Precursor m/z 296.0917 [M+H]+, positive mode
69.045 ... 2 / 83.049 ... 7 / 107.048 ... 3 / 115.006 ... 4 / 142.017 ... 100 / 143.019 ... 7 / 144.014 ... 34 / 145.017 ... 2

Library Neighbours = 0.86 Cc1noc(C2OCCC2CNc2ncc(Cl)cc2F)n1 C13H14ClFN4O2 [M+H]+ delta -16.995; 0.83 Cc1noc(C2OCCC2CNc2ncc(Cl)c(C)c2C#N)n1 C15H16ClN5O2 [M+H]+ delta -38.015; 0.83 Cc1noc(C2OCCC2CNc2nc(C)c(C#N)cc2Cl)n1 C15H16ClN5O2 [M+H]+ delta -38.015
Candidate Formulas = C17H13NO4 (-0.1 ppm), C12H14ClN5O2 (+2.8 ppm), C11H19Cl2N3O2 (-3.4 ppm), C10H10F5N5 (-4.1 ppm); 41 CHNOPSFCl formulas within 10 ppm
Formula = C12H14ClN5O2
Fragments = 142.017 C5H5ClN3+; 115.006 C4H4ClN2+; 83.049 C5H7O+
Smiles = Cc1noc(C2OCCC2CNc2ncc(Cl)cn2)n1
Instrument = Bruker timsTOF Pro 2
Collision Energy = 40 eV
Ccs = 161.5
